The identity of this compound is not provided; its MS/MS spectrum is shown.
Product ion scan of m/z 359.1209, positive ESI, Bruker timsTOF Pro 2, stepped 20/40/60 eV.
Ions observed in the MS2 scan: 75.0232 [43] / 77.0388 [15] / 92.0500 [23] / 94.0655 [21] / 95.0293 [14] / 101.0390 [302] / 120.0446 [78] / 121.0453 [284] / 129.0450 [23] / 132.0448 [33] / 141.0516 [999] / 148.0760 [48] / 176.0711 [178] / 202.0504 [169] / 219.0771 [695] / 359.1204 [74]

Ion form [M+H]+; neutral M computed as 359.1209 - 1.0073 = 358.1136.
Searched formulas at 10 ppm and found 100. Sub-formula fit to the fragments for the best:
C12H16F2N8OS +0.1 ppm, 100%
C14H14N8O4 -0.5 ppm, 100%
C16H17F3N2O4 -1.2 ppm, 100%
C19H16F2N2O3 +2.0 ppm, 100%
C11H15FN8O5 -3.7 ppm, 100%
Same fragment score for C19H16F2N2O3 and C14H14N8O4; reported formula C19H16F2N2O3 (error +2.0 ppm, RDBE 12).
Explained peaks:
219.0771 C11H11N2O3+, loss of C8H6F2
176.0711 C10H10NO2+, loss of C9H7F2NO
141.0516 C8H7F2+, loss of C11H10N2O3
121.0453 C8H6F+, loss of C11H11FN2O3
101.0390 C8H5+, loss of C11H12F2N2O3
Bond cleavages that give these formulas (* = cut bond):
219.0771 *NC(=O)c1ccc(N2C(=O)CCC2=O)cc1
176.0711 *c1ccc(N2C(=O)CCC2=O)cc1
141.0516 *C(C)c1ccc(F)cc1F
The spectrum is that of N-[1-(2,4-difluorophenyl)ethyl]-4-(2,5-dioxopyrrolidin-1-yl)benzamide, C19H16F2N2O3, SMILES CC(NC(=O)c1ccc(N2C(=O)CCC2=O)cc1)c1ccc(F)cc1F.
